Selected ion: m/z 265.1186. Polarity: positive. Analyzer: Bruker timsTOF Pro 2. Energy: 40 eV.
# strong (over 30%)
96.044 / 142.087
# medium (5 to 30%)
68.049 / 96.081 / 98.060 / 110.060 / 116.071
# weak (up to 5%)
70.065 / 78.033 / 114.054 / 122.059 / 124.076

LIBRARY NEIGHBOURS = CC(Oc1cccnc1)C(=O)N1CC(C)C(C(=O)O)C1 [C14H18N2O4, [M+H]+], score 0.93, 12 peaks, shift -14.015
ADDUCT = [M+H]+
FORMULA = C13H16N2O4
DIAGNOSTIC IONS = 70.065 = pyrrolinium (proline/pyrrolidine immonium)
SMILES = CC(Oc1cccnc1)C(=O)N1CCC(C(=O)O)C1
